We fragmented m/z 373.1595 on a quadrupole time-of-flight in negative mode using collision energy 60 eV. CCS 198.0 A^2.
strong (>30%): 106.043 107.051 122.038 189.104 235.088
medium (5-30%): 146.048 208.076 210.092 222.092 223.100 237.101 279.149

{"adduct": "[M-H]-", "formula": "C20H26N2O3S", "groups": "tertiary amine; aniline nitrogen; sulfonamide; benzene ring", "smiles": "CCCN1Cc2cccc(NS(=O)(=O)c3ccc(OCC)c(C)c3)c2C1", "name": "4-ethoxy-3-methyl-N-(2-propyl-2,3-dihydro-1H-isoindol-4-yl)benzene-1-sulfonamide"}
